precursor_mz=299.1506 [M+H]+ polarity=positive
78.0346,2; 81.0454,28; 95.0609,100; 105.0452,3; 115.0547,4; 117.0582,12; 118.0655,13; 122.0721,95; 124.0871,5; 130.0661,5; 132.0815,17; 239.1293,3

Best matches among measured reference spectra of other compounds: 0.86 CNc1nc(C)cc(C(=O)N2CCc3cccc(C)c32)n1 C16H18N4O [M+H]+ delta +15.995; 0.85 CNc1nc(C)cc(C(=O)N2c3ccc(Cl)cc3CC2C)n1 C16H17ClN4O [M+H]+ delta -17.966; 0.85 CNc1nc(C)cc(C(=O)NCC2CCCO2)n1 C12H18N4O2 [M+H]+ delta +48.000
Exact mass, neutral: 298.1430
Which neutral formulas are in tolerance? C16H18N4O2 (+1.2 ppm), C12H23FO7 (+1.8 ppm), C8H22N6O4S (+3.4 ppm), C11H19ClN8 (+4.0 ppm); 27 CHNOPSFCl formulas within 10 ppm
Formula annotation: C16H18N4O2
Fragment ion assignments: 132.0815 C9H10N+, 130.0661 C9H8N+, 124.0871 C6H10N3+, 122.0721 C6H8N3+, 118.0655 C8H8N+, 117.0582 C8H7N+, 115.0547 C9H7+, 95.0609 C5H7N2+
What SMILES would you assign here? CNc1nc(C)cc(C(=O)N2CC(CO)c3ccccc32)n1
Instrument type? Bruker timsTOF Pro 2
CE: 40 eV
CCS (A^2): 176.5
